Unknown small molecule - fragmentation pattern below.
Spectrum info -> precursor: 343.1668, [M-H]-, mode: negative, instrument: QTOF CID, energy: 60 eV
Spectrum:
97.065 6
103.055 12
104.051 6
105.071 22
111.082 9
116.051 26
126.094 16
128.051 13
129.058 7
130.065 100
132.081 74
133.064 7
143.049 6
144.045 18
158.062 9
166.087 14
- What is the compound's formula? C19H24N2O4
- What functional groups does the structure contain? carboxylic acid; amide; lactam; benzene ring
- SMILES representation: O=C(O)c1cccc2c1CCN(C(=O)CN1CCCCCCC1=O)C2
